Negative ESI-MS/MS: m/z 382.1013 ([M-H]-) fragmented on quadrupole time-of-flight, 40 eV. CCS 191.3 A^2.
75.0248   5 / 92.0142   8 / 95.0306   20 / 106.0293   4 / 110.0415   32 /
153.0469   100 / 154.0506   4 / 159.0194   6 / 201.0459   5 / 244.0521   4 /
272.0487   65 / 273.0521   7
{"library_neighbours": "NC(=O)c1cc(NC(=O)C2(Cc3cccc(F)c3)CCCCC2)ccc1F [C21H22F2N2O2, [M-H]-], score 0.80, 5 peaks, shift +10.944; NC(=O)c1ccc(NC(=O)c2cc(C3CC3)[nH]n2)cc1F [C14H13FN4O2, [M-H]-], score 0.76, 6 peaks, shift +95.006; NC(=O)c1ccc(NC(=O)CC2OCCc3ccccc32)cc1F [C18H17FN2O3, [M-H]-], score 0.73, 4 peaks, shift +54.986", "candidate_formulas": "C20H15F2N3O3 (+1.1 ppm), C14H21Cl2F2N5O (-1.4 ppm), C18H12F3N7 (-5.4 ppm), C10H23ClFN3O9 (-5.5 ppm), C10H19FN7O6P (-8.5 ppm); 137 CHNOPSFCl formulas within 10 ppm", "formula": "C20H15F2N3O3", "smiles": "NC(=O)c1ccc(NC(=O)c2cccnc2OCc2ccccc2F)cc1F"}
